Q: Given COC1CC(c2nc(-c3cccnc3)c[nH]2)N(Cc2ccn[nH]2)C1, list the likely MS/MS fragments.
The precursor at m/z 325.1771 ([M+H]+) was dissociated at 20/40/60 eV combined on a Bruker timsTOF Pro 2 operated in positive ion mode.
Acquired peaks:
30-100%: 180.1143 [C9H14N3O+]
5-30%: 81.0452 [C4H5N2+], 148.0878 [C8H10N3+], 325.1774 [C17H21N6O+], 100.0764 [C5H10NO+]
0-5%: 146.0720 [C8H8N3+]
Collision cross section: 176.1
